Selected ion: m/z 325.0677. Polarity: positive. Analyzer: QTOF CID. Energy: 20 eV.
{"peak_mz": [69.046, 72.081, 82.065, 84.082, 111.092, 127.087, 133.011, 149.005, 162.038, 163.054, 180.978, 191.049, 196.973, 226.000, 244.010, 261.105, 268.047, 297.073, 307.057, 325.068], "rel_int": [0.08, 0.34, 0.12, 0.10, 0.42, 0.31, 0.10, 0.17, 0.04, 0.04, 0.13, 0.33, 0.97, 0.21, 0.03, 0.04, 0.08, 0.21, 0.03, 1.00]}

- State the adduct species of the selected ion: [M+H]+
- exact_mass_neutral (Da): 324.0602
- Give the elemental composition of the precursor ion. C14H17N2O3S2+
- Product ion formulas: 297.073 C13H17N2O2S2+, 226.000 C9H8NO2S2+, 196.973 C8H5O2S2+, 180.978 C8H5OS2+, 127.087 C6H11N2O+, 111.092 C6H11N2+, 82.065 C5H8N+, 72.081 C4H10N+
- State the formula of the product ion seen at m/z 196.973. C8H5O2S2+
- Neutral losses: CO (carbon monoxide) to 297.073
- Molecular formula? C14H16N2O3S2
- RDBE: 8
- Present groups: lactam, sulfonamide, benzene ring, piperazine, thiophene
- Resolved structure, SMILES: CC1(C)CNC(=O)CN1S(=O)(=O)c1csc2ccccc12
